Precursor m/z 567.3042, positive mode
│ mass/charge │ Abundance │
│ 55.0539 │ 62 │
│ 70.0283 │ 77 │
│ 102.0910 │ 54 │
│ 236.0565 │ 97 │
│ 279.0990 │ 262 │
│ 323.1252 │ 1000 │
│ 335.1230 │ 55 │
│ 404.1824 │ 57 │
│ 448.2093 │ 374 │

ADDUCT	[M+H]+
FORMULA	C28H38N8O5
FRAGMENTS	448.2093 C23H26N7O3+, 404.1824 C21H22N7O2+, 323.1252 C16H15N6O2+, 70.0283 C3H4NO+, 55.0539 C4H7+
SMILES	CC1CN(C(=O)Nc2ccc(-c3nc(N4CCOCC4)c4cnn(CCCCCCC(=O)NO)c4n3)cc2)CCO1
NAME	HDACs/mTOR Inhibitor 1
INSTRUMENT	Orbitrap ID-X
COLLISION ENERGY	NCE 60
